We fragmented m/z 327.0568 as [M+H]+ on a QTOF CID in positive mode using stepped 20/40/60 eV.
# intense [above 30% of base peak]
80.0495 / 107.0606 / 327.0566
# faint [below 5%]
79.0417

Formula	C14H15ClN2O3S
Rdbe	8
Groups	methoxy; sulfonamide; benzene ring; pyridine; aryl chloride
Smiles	COc1cc(C)c(Cl)cc1S(=O)(=O)NCc1ccncc1
